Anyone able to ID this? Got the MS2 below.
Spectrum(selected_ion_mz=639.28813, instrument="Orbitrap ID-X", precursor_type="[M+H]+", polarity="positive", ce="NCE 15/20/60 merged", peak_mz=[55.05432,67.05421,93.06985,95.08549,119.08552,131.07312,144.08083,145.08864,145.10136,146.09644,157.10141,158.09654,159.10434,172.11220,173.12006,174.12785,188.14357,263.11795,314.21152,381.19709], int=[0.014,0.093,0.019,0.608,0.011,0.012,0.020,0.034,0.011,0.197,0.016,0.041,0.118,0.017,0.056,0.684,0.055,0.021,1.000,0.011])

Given [M+H]+, one obtains M = 639.28813 - 1.0073 = 638.2809 Da.
Candidates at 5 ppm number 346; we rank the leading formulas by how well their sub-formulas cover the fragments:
C30H46N4O7S2 +0.1 ppm, 100%
C40H39N4O2P -0.3 ppm, 100%
C31H36F6N6O2 +0.7 ppm, 100%
NOTE: C31H36F6N6O2 and C30H46N4O7S2 tie on coverage -> reporting C31H36F6N6O2 (+0.7 ppm, RDBE 14)
Annotated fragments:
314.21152 C20H28NO2+, loss of C11H9F6N5
188.14357 C13H18N+, loss of C18H19F6N5O2
174.12785 C12H16N+, loss of C19H21F6N5O2
158.09654 C11H12N+, loss of C20H25F6N5O2
146.09644 C10H12N+, loss of C21H25F6N5O2
95.08549 C7H11+, loss of C24H26F6N6O2
67.05421 C5H7+, loss of C26H30F6N6O2
It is Evacetrapib, C31H36F6N6O2; SMILES string Cc1cc(C)c2c(c1)C(N(Cc1cc(C(F)(F)F)cc(C(F)(F)F)c1)c1nnn(C)n1)CCCN2CC1CCC(C(=O)O)CC1.
